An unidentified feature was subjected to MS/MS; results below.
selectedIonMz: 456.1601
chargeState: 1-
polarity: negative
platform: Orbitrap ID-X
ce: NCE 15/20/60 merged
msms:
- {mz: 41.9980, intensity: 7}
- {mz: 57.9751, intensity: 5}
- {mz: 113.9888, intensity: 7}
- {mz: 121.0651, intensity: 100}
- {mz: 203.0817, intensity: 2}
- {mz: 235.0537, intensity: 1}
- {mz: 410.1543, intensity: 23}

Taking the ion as [M+HCOO]-, the neutral mass is 456.1601 - 44.9982 = 411.1619 Da.
Of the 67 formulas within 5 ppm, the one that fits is C22H25N3O3S (+0.6 ppm, RDBE 12).
Here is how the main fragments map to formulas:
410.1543 C22H24N3O3S-, loss of formic acid from the adduct (CH2O2)
113.9888 C3H2N2OS-, loss of C20H24NO4
57.9751 CNS-, loss of C22H26N2O5
41.9980 CNO-, loss of C22H26N2O4S; cyanate
Formula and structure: C22H25N3O3S; Cc1cc(C)c(NC(=O)CSc2nnc(COc3c(C)cccc3C)o2)c(C)c1
